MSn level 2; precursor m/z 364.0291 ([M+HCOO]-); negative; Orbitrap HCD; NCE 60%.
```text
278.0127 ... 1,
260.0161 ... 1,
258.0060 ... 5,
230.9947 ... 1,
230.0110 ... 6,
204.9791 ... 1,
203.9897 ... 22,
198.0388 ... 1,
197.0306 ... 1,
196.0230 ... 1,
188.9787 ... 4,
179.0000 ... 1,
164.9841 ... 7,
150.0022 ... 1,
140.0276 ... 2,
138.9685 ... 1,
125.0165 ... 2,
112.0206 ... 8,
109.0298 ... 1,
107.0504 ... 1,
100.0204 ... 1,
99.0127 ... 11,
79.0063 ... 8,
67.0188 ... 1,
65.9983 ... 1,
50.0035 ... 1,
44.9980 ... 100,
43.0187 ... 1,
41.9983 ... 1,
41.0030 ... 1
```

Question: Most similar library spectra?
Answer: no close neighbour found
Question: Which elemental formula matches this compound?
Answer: C13H12F3NOS2
Question: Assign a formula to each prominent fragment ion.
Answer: 112.0206 C5H3FNO-
Question: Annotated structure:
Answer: O=C(CCC(F)(F)F)NCc1cc(-c2ccsc2)cs1
